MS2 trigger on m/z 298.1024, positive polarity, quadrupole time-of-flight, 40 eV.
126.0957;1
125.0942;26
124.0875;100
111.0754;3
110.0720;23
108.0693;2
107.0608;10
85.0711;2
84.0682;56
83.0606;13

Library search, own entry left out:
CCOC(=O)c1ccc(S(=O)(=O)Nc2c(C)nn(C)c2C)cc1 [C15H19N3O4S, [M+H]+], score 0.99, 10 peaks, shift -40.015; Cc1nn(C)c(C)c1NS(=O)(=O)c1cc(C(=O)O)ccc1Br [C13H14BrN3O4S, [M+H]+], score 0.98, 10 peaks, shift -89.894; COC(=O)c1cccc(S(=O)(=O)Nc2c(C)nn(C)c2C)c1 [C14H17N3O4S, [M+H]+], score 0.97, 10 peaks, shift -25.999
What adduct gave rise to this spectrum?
[M+H]+
Neutral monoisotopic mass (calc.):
297.0947
Possible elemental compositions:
C13H16FN3O2S (+1.3 ppm), C13H11N7O2 (-7.7 ppm), C10H18Cl2FN5 (+9.4 ppm); 34 CHNOPSFCl formulas within 10 ppm
Which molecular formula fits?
C13H16FN3O2S
Assign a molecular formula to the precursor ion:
C13H17FN3O2S+
Determine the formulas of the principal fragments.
107.0608 C6H7N2+
What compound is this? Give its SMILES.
Cc1cc(F)ccc1S(=O)(=O)Nc1c(C)nn(C)c1C
